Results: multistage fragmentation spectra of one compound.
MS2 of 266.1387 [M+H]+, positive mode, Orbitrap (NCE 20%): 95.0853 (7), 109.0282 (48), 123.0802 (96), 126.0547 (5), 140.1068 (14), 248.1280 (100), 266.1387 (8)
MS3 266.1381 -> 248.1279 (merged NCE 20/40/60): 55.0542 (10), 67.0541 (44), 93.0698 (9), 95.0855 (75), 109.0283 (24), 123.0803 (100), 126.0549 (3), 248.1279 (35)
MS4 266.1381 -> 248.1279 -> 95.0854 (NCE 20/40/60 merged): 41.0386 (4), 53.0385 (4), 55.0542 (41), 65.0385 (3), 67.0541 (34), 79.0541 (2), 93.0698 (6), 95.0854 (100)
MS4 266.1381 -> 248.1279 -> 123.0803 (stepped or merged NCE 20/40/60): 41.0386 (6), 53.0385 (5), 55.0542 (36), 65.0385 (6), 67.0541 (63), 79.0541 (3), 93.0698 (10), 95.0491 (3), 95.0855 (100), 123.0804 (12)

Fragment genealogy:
C14H20NO4+ -(H2O)-> C14H18NO3+ -(C7H7NO3)-> C7H11+
C14H20NO4+ -(H2O)-> C14H18NO3+ -(C6H7NO2)-> C8H11O+
- From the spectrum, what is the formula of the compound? C14H19NO4
- Resolved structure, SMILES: O=C(O)C1CCCCCC1NC(=O)c1ccoc1C
